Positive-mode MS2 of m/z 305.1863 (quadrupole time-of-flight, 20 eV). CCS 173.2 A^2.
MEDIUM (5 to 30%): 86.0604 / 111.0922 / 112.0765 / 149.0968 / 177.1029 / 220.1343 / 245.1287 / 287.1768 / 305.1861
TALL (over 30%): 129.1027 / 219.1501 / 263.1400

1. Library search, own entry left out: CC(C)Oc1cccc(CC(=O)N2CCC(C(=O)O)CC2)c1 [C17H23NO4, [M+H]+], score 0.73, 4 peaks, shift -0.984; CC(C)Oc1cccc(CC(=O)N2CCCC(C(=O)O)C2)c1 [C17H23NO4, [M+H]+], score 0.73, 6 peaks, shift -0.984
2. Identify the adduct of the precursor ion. [M+H]+
3. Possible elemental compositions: C17H24N2O3 (+1.1 ppm), C10H24N8OS (-1.2 ppm), C11H25N6O2P (+4.5 ppm), C17H24F4 (-7.9 ppm); 16 CHNOPSFCl formulas within 10 ppm
4. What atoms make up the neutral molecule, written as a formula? C17H24N2O3
5. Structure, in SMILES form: C(C(=O)N1CCNC(=O)CC1C)c1cccc(OC(C)C)c1
